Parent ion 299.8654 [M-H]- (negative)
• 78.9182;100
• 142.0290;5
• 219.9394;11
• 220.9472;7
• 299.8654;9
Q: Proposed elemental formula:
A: C9H5Br2NO
Q: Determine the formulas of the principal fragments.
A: 220.9472 C9H4BrNO-, 219.9394 C9H3BrNO-, 142.0290 C9H4NO-, 78.9182 Br-
Q: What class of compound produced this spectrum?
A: Organoheterocyclic compounds > Indoles and derivatives
Q: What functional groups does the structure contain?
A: aldehyde; benzene ring; indole; aryl bromide
Q: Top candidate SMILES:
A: C(=O)c1c[nH]c2cc(Br)c(Br)cc12
Q: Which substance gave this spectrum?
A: 5,6-Dibromo-1H-indole-3-carbaldehyde
Q: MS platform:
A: Orbitrap ID-X
Q: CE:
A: NCE 60
